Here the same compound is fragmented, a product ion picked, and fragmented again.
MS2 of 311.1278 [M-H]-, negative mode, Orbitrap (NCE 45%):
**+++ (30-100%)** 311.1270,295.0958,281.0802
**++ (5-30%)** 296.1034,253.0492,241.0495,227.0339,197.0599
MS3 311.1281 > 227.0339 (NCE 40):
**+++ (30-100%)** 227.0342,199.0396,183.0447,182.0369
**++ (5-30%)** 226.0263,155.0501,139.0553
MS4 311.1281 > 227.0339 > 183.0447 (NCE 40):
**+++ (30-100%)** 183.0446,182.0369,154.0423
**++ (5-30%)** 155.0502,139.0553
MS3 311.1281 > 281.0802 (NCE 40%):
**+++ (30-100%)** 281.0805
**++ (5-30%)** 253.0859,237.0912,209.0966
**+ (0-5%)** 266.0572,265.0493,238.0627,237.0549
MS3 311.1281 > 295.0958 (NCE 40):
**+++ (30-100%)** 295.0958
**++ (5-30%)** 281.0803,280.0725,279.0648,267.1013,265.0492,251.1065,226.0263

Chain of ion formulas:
C19H19O4- -(C6H12)-> C13H7O4- -(CO2)-> C12H7O2-
C19H19O4- -(C2H6)-> C17H13O4-
C19H19O4- -(CH4)-> C18H15O4-
{"formula": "C19H20O4", "smiles": "C=CC(C)(C)c1c2c(c(O)c3ccc(=O)oc13)C=CC(C)(C)O2", "name": "nor-Dentatin"}
